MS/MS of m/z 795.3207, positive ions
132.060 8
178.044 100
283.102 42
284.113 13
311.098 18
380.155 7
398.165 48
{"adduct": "[2M+H]+", "formula": "C20H23N5O2S", "smiles": "Cn1cc(-c2csc(CNc3ccc(CC(=O)N4CCOCC4)cc3)n2)cn1", "instrument": "Bruker timsTOF Pro 2", "collision_energy": "60 eV", "ccs": "275.3"}
